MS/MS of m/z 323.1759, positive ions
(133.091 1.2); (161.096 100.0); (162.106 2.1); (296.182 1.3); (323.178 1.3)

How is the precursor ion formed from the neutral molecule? [M+H-H2O]+
Neutral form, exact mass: 340.1787
What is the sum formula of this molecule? C20H24N2O3
Main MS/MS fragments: 161.096 C11H13O+
Name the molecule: 4-tert-butyl-N-[2-(2-methoxyacetamido)phenyl]benzamide
SMILES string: COCC(=O)Nc1ccccc1NC(=O)c1ccc(C(C)(C)C)cc1
MS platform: Bruker timsTOF Pro 2
Energy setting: 20 eV
CCS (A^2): 181.6
